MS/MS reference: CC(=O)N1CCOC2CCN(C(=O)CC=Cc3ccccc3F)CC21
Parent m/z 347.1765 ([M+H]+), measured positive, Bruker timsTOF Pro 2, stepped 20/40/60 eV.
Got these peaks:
mz,intensity,formula
82.066,18,C5H8N+
84.081,8,C5H10N+
86.061,12,C4H8NO+
100.076,5,C5H10NO+
109.045,10,C7H6F+
114.092,13,C6H12NO+
115.055,22,
126.092,8,C7H12NO+
133.045,11,C9H6F+
135.061,45,C9H8F+
143.118,25,C7H15N2O+
145.045,8,C10H6F+
163.056,9,C10H8FO+
185.129,100,C9H17N2O2+
305.166,40,C17H22FN2O2+
347.177,88,C19H24FN2O3+
